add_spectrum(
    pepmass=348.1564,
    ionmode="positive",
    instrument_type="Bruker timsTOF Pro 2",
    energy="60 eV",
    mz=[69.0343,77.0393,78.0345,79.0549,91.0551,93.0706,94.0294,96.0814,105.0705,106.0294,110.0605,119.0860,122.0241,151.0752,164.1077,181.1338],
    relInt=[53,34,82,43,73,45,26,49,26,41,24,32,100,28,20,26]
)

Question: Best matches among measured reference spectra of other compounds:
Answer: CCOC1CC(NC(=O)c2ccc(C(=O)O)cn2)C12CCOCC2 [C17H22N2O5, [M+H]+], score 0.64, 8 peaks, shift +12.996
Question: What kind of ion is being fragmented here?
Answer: [M+H]+
Question: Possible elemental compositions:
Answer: C16H26ClNO5 (-2.4 ppm), C17H21N3O5 (+2.9 ppm), C13H25F3NO4P (+5.2 ppm), C12H27F2N3O2S2 (-6.2 ppm), C18H22FN3OS (+6.8 ppm); 58 CHNOPSFCl formulas within 10 ppm
Question: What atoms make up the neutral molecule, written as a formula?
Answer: C17H21N3O5
Question: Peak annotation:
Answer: 122.0241 C6H4NO2+, 106.0294 C6H4NO+, 96.0814 C6H10N+, 93.0706 C7H9+, 91.0551 C7H7+, 79.0549 C6H7+, 78.0345 C5H4N+, 69.0343 C4H5O+
Question: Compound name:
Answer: 5-{4-[(2R,3S)-3-carbamoyloxolan-2-yl]piperidine-1-carbonyl}pyridine-2-carboxylic acid
Question: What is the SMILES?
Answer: n1cc(C(=O)N2CCC(C3OCCC3C(N)=O)CC2)ccc1C(=O)O
